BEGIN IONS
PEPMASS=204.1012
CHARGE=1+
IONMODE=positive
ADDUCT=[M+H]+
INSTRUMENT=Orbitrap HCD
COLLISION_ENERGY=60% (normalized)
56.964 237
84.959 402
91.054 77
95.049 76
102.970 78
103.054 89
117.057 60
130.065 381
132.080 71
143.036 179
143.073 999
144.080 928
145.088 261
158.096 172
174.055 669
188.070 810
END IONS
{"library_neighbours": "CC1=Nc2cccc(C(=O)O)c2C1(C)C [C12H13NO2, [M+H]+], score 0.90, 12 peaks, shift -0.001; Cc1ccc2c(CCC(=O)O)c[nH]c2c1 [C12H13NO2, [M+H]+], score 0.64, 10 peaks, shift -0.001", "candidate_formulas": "C7H14ClN5 (+0.7 ppm), C7H13F4NO (+2.9 ppm), C12H13NO2 (-3.5 ppm), C5H10FN7O (+4.1 ppm)", "formula": "C12H13NO2", "fragments": "188.070 C11H10NO2+, 174.055 C10H8NO2+, 144.080 C10H10N+, 143.073 C10H9N+, 130.065 C9H8N+", "smiles": "c1[nH]c2c(CC)cccc2c1CC(=O)O", "name": "2-(7-ethyl-1H-indol-3-yl)acetic acid"}
